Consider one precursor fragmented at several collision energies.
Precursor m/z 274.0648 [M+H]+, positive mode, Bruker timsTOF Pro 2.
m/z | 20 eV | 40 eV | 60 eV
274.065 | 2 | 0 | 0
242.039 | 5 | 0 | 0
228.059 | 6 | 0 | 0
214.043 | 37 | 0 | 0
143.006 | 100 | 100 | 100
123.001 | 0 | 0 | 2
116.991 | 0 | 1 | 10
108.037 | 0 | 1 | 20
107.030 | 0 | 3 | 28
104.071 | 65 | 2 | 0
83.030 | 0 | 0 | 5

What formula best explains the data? C12H13ClFNO3. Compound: methyl (2S)-2-[2-(2-chloro-4-fluorophenyl)acetamido]propanoate. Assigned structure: COC(=O)C(C)NC(=O)Cc1ccc(F)cc1Cl.
